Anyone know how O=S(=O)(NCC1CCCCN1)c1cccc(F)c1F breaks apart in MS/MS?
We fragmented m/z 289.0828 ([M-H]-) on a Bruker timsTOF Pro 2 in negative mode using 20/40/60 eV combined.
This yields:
strong (>30%): 113.021 [C6H3F2-] 158.992 [C6H4FO2S-] 269.077 [C12H14FN2O2S-] 289.084 [C12H15F2N2O2S-]
medium (5-30%): 93.014 [C6H2F-] 95.030 [C6H4F-] 136.021
weak (<5%): 63.962 [O2S-] 73.007 [C6H-] 75.024 [C6H3-] 176.983 [C6H3F2O2S-] 184.994
CCS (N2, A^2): 163.4
